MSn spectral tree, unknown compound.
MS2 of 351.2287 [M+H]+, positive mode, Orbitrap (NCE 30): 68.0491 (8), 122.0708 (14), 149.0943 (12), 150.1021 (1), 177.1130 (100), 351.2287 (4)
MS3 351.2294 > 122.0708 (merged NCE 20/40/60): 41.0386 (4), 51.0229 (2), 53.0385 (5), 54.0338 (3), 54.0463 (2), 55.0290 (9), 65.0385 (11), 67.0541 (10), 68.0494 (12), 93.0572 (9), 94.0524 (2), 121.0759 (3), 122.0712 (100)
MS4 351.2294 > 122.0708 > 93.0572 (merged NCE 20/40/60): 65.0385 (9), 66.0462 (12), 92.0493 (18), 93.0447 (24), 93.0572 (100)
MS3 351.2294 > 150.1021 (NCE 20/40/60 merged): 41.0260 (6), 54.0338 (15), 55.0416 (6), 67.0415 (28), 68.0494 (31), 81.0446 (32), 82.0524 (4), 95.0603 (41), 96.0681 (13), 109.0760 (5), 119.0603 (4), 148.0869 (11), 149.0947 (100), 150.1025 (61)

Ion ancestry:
C20H27N6+ -(C14H19N3)-> C6H8N3+ -(HN2)-> C6H7N+
C20H27N6+ -(C12H15N3)-> C8H12N3+
{"formula": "C20H26N6", "smiles": "CC(C)(C)c1nc2ccccc2n1C1CN(Cc2nnc3n2CCC3)C1"}
